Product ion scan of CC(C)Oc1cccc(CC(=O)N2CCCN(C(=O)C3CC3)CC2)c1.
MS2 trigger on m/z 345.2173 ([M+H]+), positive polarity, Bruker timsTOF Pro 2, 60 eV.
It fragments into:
ABUNDANT: 107.0495 101.1076. LESS ABUNDANT: 149.0964 126.0916 79.0545 77.0389. LOW ABUNDANCE: 98.0602 84.0813 73.0763 69.0336.
Ion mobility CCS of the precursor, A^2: 175.3
